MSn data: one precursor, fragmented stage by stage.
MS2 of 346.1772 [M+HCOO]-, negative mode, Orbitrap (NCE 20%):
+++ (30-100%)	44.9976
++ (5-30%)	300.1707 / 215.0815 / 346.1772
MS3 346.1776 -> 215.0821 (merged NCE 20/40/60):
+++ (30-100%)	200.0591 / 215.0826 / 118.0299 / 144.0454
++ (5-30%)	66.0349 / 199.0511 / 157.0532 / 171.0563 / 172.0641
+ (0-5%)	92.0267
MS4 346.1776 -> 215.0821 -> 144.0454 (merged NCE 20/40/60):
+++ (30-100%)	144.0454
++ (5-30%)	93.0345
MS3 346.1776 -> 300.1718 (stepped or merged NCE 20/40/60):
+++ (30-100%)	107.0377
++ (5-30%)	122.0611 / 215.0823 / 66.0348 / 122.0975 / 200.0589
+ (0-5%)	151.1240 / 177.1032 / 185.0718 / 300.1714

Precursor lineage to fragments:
C18H24N3O4- -(C6H13NO2)-> C12H11N2O2-
C18H24N3O4- -(CH2O2)-> C17H22N3O2-
- What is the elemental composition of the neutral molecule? C17H23N3O2
- Output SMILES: COc1ccc(NC(=O)NCC#CCN2CCCCC2)cc1
